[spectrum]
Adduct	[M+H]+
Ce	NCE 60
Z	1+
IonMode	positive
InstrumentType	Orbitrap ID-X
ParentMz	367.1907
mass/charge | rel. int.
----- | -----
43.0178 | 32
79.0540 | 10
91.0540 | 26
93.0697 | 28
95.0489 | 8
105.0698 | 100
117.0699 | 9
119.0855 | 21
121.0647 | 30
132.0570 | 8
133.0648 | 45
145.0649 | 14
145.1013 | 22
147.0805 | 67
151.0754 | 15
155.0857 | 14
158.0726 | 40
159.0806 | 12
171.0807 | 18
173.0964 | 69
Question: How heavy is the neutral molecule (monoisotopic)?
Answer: 366.1831
Question: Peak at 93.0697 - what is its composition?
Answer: C7H9+
Question: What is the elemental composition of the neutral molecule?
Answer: C23H26O4
Question: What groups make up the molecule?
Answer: ester; ketone; steroid-type tetracycle
Question: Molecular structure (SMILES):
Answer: CC(=O)OCC(=O)C1=CCC2C3CCC4=CC(=O)C=CC4(C)C3=CCC12C
